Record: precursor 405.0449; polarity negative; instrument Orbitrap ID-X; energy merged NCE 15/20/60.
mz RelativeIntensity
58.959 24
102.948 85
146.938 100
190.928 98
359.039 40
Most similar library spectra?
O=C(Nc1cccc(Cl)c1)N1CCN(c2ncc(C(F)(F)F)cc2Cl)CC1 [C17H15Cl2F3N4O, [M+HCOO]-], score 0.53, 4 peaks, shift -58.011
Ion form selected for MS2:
[M+HCOO]-
Formula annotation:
C17H17BrN2O2
Exercise: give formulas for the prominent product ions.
359.039 C17H16BrN2O2-
Is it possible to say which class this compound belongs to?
Anilides
functional_groups:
amide, benzene ring, aryl bromide
SMILES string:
C(CC)C(=O)Nc1cccc(NC(=O)c2ccccc2Br)c1
